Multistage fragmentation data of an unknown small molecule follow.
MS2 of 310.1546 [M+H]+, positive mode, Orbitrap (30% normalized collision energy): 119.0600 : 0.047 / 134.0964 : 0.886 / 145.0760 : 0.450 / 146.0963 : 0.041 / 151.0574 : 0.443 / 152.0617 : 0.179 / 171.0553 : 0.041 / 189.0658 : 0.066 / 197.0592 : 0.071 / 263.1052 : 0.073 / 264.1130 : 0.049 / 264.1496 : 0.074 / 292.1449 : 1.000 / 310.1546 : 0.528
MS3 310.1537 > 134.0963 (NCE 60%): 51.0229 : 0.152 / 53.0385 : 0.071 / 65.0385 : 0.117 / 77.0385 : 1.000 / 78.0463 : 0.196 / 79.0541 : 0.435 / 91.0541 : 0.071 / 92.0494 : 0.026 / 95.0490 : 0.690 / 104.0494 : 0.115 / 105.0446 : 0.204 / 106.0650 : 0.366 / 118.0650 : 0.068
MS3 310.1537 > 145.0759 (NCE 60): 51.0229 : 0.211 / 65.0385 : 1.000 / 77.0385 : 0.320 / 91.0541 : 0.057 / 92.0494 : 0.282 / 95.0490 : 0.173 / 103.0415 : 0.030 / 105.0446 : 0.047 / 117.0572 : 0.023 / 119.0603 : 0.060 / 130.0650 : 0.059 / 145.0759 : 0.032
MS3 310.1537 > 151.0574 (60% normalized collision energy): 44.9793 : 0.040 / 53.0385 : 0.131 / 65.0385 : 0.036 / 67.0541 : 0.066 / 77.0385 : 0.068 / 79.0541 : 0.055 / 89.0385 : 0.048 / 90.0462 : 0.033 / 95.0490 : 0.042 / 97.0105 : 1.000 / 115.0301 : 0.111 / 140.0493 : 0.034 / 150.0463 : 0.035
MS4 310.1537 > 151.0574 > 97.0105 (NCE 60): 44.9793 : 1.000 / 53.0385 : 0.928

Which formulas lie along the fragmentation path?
C18H20N3O2+ -(C9H8N2O2)-> C9H12N+
C18H20N3O2+ -(C9H11NO2)-> C9H9N2+
{"formula": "C18H19N3O2", "smiles": "CCN(C(=O)Cn1c(CO)nc2ccccc21)c1ccccc1"}
